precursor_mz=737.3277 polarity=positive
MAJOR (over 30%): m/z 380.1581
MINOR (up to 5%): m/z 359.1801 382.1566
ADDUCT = [2M+Na]+
FORMULA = C19H23N3O4
INSTRUMENT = Bruker timsTOF Pro 2
COLLISION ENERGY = 20 eV
CCS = 257.5
